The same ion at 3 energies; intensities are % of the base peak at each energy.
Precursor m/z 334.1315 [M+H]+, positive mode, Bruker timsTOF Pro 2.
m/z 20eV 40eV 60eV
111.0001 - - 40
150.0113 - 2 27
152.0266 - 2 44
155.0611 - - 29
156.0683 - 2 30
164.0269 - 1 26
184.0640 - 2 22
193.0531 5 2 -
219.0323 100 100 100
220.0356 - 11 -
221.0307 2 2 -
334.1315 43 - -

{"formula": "C17H20ClN3O2", "smiles": "Cc1c(C(=O)NCC2CCCOC2)cnn1-c1cccc(Cl)c1"}
